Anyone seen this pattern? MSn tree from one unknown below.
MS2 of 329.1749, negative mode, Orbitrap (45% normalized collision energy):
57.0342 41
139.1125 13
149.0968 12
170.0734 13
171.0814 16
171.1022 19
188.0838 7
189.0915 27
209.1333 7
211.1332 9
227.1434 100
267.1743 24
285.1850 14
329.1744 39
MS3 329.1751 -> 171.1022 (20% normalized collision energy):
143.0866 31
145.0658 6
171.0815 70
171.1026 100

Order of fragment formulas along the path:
C20H25O4- -(C11H10O)-> C9H15O3-
adduct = [M-H]-
formula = C20H26O4
class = Prenol lipids / Diterpenoids
name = 15-Hydroxy-7-oxodehydroabietic acid
smiles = CC(C)(O)c1ccc2c(c1)C(=O)CC1C(C)(C(=O)O)CCCC21C
